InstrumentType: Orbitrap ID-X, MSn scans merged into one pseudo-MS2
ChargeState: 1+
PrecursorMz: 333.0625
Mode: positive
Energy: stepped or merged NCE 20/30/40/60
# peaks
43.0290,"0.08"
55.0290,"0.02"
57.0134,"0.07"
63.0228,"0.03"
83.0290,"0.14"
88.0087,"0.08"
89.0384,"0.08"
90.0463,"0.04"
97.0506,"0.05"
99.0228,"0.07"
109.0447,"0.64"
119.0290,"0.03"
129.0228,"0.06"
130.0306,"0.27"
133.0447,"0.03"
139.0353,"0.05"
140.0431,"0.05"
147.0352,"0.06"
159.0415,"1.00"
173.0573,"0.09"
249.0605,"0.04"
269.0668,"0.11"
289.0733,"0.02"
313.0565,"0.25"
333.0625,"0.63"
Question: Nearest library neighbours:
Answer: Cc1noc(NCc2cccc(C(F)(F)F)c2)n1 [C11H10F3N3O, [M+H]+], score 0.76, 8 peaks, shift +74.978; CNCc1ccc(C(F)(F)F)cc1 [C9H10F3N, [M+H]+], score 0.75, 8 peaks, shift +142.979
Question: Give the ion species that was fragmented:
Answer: [M+H]+
Question: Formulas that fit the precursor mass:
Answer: C12H11F3N4O2S (-0.8 ppm), C17H16O3S2 (+3.4 ppm), C14H12ClF3N2O2 (+3.9 ppm), C11H10F2N4O6 (-4.9 ppm); 46 CHNOPSFCl formulas within 5 ppm
Question: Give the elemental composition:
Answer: C12H11F3N4O2S
Question: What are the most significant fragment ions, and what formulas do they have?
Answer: 313.0565 C12H11F2N4O2S+; 269.0668 C11H11F2N4S+; 159.0415 C8H6F3+; 109.0447 C7H6F+; 89.0384 C7H5+
Question: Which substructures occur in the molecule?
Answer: methoxy, carbamate, thioether, benzene ring, trifluoromethyl
Question: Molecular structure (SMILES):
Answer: COC(=O)Nc1nc(SCc2cccc(C(F)(F)F)c2)n[nH]1
Question: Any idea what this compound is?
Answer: methyl 5-{[3-(trifluoromethyl)benzyl]sulfanyl}-4H-1,2,4-triazol-3-ylcarbamate
